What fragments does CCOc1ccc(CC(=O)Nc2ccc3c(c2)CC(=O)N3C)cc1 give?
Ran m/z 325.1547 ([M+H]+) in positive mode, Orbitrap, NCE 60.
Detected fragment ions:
s (> 30 %): 107.0488 [C7H7O+]. m (5–30 %): 163.0864 [C9H11N2O+] 135.0801 [C9H11O+] 135.0915 [C8H11N2+]. w (≤ 5 %): 146.0598 [C9H8NO+] 106.0648 [C7H8N+] 162.0786 [C9H10N2O+] 161.0709 [C9H9N2O+].
